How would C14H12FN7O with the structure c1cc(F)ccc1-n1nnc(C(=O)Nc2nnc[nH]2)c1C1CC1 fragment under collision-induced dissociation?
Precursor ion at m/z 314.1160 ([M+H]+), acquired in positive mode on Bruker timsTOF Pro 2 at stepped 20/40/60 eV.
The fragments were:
111.0307 (100, C3H3N4O+), 148.0566 (83), 202.0669 (82), 174.0716 (61), 162.0721 (46), 95.0302 (30, C6H4F+), 147.0614 (27), 146.0488 (27), 286.1100 (25), 175.0667 (24), 314.1163 (23, C14H13FN7O+), 176.0874 (18)
